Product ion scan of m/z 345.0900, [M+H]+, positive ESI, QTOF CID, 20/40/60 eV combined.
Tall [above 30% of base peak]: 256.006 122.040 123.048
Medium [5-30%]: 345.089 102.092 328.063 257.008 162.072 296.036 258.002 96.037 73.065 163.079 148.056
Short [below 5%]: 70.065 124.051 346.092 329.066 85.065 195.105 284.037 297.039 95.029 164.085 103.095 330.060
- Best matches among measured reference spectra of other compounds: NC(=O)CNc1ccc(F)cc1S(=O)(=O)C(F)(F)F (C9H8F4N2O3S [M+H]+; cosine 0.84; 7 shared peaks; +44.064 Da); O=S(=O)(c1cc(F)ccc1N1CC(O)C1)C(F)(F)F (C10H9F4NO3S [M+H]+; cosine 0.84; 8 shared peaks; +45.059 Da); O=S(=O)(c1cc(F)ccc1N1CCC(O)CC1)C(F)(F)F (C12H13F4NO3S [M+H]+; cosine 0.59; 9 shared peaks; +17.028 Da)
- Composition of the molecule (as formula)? C12H16F4N2O3S
- double_bond_equivalents: 4
- Which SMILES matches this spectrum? COCC(C)(N)CNc1ccc(F)cc1S(=O)(=O)C(F)(F)F
